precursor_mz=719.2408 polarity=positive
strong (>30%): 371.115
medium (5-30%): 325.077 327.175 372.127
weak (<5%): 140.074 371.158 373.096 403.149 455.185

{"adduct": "[2M+Na]+", "formula": "C16H20N4O3S", "fragments": "371.115 C16H20N4NaO3S+", "groups": "amide, alcohol, pyridine, piperazine, thiazole", "smiles": "Cc1csc(N2CCN(C(=O)c3cccnc3OCCO)CC2)n1", "instrument": "Bruker timsTOF Pro 2", "collision_energy": "stepped 20/40/60 eV"}
